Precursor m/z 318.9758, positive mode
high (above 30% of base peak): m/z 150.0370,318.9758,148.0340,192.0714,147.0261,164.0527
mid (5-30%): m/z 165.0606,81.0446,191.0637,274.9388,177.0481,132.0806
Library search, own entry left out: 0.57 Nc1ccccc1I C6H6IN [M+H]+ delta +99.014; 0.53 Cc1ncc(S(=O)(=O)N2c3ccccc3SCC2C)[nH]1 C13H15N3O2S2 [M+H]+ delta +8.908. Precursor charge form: [M+H]+. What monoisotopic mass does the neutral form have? 317.9688. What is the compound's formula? C10H11IN2S. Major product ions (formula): 192.0714 C10H12N2S+; 191.0637 C10H11N2S+; 165.0606 C9H11NS+; 164.0527 C9H10NS+; 150.0370 C8H8NS+; 148.0340 C9H8S+; 147.0261 C9H7S+; 81.0446 C4H5N2+. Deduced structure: Cc1sc(C)c(C2C=CNC=N2)c1I. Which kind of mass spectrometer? Orbitrap ID-X, MSn scans merged into one pseudo-MS2. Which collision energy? NCE 20/30/40/60 merged.
